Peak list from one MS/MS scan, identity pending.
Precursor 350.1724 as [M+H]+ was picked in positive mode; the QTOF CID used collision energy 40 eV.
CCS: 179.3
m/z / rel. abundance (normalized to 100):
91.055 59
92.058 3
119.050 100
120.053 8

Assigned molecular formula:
C18H19N7O
What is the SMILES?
c1cccc(C)c1C(=O)N1CC2CC(Nc3ccc4nnnn4n3)C2C1
